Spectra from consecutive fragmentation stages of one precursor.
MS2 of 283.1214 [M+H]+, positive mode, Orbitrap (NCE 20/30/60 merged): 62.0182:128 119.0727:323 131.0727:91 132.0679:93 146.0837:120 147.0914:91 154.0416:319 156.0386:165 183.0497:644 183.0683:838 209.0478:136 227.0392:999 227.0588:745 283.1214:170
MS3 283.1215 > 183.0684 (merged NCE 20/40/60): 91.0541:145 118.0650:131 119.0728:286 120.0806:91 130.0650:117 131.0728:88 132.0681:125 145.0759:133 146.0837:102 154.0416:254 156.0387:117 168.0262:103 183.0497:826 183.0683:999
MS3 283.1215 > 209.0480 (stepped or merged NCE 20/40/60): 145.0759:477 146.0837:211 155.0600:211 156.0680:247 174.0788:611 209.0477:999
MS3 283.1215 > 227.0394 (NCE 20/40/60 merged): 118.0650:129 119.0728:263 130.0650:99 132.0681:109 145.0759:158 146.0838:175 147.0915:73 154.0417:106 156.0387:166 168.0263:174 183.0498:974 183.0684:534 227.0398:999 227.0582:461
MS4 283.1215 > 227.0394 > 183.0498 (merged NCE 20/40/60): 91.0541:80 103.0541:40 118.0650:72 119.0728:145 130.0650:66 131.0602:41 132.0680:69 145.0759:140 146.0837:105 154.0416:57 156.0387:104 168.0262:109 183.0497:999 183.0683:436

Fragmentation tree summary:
C14H20ClN2O2+ -(C5H8O2)-> C9H12ClN2+
C14H20ClN2O2+ -(C4H10O)-> C10H10ClN2O+
{"formula": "C14H19ClN2O2", "smiles": "CC(C)(C)OC(=O)N1CCc2cc(N)c(Cl)cc2C1"}
